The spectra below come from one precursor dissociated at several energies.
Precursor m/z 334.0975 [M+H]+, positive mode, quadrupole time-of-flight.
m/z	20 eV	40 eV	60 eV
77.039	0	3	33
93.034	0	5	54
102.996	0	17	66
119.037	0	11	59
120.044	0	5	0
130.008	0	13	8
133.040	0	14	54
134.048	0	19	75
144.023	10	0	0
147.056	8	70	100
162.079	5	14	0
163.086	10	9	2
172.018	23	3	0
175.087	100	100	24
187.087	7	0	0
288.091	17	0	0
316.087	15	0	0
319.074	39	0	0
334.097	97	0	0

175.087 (C10H11N2O+) rules the low-energy spectrum, and 147.056 (C8H7N2O+) rules the high-energy one.
fragments: 319.074 C13H13N5O3S+, 316.087 C14H14N5O2S+, 288.091 C13H14N5OS+, 175.087 C10H11N2O+, 147.056 C8H7N2O+, 134.048 C5H4N5+, 133.040 C7H5N2O+, 130.008 C3H4N3OS+
formula: C14H15N5O3S
smiles: CCOc1ccc(-c2noc(Cn3cnnc3S(C)=O)n2)cc1
